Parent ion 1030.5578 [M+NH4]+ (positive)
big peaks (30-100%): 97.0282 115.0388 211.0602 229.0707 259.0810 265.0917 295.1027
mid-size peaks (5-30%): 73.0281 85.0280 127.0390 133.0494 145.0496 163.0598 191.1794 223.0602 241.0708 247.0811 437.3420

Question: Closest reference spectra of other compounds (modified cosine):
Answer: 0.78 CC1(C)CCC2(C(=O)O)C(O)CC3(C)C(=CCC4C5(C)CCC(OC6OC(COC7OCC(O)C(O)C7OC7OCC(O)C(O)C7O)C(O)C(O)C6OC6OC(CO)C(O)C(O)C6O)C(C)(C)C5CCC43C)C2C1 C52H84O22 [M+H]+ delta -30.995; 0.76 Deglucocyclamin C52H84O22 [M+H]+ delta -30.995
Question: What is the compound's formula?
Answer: C51H80O20
Question: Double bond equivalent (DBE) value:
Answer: 12
Question: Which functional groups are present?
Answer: carboxylic acid; alcohol; glycoside
Question: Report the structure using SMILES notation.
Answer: C=C1CCC2(C(=O)O)CCC3(C)C(=CCC4C5(C)CCC(OC6OC(COC7OCC(O)C(OC8OCC(O)C(O)C8O)C7O)C(OC7OCC(O)C(O)C7O)C(O)C6O)C(C)(C)C5CCC43C)C2C1C
Question: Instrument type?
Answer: Orbitrap ID-X
Question: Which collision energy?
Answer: NCE 20
